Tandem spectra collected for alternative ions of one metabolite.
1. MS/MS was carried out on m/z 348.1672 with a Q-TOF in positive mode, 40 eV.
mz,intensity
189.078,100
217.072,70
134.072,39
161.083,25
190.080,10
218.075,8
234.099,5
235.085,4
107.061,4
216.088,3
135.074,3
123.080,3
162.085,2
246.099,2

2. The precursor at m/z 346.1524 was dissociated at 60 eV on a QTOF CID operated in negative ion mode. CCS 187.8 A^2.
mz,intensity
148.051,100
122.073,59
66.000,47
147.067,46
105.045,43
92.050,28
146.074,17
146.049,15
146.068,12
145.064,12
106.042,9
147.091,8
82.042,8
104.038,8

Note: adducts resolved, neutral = 347.1599 from 348.1672 as [M+H]+, 347.1597 from 346.1524 as [M-H]-.
1. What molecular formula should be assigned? C16H21N5O4
2. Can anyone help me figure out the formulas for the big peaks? from the [M+H]+ precursor, 234.099 C10H12N5O2+; 217.072 C10H9N4O2+; 189.078 C9H9N4O+; 161.083 C8H9N4+; 107.061 C6H7N2+
3. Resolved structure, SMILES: CCCOC(=O)CCNC(=O)c1cc(=O)n(-c2nc(C)cc(C)n2)[nH]1
